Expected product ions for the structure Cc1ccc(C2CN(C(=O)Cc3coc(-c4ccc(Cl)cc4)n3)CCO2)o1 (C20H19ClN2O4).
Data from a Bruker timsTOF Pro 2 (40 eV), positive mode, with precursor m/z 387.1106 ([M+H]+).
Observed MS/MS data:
m/z 137.0157 (I 100) m/z 138.9956 (I 63) m/z 192.0218 (I 49)[C10H7ClNO+] m/z 164.0266 (I 48)[C9H7ClN+] m/z 168.1024 (I 39)[C9H14NO2+] m/z 220.0166 (I 36)[C11H7ClNO2+] m/z 123.0683 (I 29) m/z 108.0814 (I 28)[C7H10N+]
m/z 167.0943 (I 23) m/z 150.0918 (I 20)[C9H12NO+] m/z 136.0762 (I 18)[C8H10NO+] m/z 263.0586 (I 17)[C13H12ClN2O2+] m/z 369.1011 (I 16)[C20H18ClN2O3+] m/z 176.0709 (I 15)[C10H10NO2+] m/z 95.0497 (I 11)[C6H7O+] m/z 194.0813 (I 11)[C10H12NO3+]
m/z 109.0652 (I 10)[C7H9O+] m/z 72.0454 (I 10)[C3H6NO+] m/z 124.0761 (I 9)[C7H10NO+] m/z 188.0711 (I 9)[C11H10NO2+]
CCS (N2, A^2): 194.6
